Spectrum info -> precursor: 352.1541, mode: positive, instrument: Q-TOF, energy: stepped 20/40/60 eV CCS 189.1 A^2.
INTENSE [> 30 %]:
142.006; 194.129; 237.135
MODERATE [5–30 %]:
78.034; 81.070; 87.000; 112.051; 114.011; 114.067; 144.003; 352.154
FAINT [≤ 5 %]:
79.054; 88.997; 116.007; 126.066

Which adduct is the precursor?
[M+H]+
Computed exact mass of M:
351.1462
Fragment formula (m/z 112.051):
C4H6N3O+
Elemental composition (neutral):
C16H22ClN5O2
Enter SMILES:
c1(C(=O)NC2CCCCC2Cc2n[nH]c(=O)n2C)cc(Cl)cn1C
